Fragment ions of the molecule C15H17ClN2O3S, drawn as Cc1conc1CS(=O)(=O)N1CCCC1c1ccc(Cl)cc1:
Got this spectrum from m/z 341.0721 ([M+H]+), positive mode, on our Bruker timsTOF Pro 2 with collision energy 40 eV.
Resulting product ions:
92.0488 5
108.0444 6
110.9902 100
129.0713 11 C10H9+
130.0788 18 C10H10+
133.1044 9
136.0765 10
146.0619 6
159.0563 4
165.0477 24
167.0536 12
185.0262 5
190.0441 9
202.0170 4
230.1089 15
296.0980 4
Collision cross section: 179.0
